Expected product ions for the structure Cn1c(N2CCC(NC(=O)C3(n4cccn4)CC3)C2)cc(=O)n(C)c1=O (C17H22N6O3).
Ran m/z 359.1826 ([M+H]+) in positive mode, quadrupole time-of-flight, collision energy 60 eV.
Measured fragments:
80.050 (I=50)
81.045 (I=15)
82.029 (I=46)
84.045 (I=17)
94.066 (I=46)
95.061 (I=17)
106.065 (I=8)
107.061 (I=100)
109.077 (I=6)
111.057 (I=8)
122.061 (I=14)
123.093 (I=22)
133.076 (I=9)
134.071 (I=16)
135.056 (I=6)
151.087 (I=53)
168.078 (I=9)
208.108 (I=12)
221.141 (I=10)
251.113 (I=6)
Ion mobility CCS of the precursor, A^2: 174.8
